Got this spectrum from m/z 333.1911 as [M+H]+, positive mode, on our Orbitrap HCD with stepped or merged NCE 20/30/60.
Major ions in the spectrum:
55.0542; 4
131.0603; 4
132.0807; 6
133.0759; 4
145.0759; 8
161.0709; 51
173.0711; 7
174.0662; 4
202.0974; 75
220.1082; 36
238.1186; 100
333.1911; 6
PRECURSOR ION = C17H25N4O3+
FRAGMENTS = 220.1082 C11H14N3O2+, 202.0974 C11H12N3O+, 173.0711 C10H9N2O+, 161.0709 C9H9N2O+, 145.0759 C9H9N2+
FORMULA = C17H24N4O3
RDBE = 8
GROUPS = amide, morpholine, pyrazole
SMILES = CC(=O)NCC1CCn2ncc(C(=O)N3CCOCC34CC4)c2C1
